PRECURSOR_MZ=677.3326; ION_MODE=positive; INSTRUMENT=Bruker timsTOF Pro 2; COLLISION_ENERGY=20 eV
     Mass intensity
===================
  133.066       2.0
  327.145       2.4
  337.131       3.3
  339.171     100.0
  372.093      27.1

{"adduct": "[2M+H]+", "formula": "C20H22N2O3", "rdbe": "11", "groups": "amide; phenol; benzene ring; piperazine", "smiles": "C1CN(C(=O)c2cccc(O)c2)CCN1C(=O)c1cccc(C)c1C"}
